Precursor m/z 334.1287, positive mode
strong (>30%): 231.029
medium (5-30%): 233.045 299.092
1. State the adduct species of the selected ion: [M+NH4]+
2. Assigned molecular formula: C17H16O6
3. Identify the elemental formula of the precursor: C17H20NO6+
4. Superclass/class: Phenylpropanoids and polyketides > Coumarins and derivatives > Furanocoumarins
5. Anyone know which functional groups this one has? alcohol; methoxy; benzene ring; furan
6. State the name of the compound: Apaensin
7. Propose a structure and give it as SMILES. C=C(C)C(O)COc1c2ccoc2c(OC)c2oc(=O)ccc12
8. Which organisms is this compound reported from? Angelica dahurica
9. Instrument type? Orbitrap ID-X
10. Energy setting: 20% (normalized)
